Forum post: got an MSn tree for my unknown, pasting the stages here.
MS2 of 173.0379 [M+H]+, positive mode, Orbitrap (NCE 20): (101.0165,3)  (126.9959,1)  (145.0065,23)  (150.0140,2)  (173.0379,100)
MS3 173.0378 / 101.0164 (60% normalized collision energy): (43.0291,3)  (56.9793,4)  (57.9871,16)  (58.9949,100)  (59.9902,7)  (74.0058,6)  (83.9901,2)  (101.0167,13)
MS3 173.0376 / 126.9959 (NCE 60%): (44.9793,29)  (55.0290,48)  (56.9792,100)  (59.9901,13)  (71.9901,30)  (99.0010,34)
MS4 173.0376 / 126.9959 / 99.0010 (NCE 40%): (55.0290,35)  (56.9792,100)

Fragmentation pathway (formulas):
C6H9N2O2S+, minus C3H4O2 gives C3H5N2S+
C6H9N2O2S+, minus C2H6O gives C4H3N2OS+, minus CO gives C3H3N2S+
Formula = C6H8N2O2S
Smiles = CCNc1ncc(C(=O)O)s1
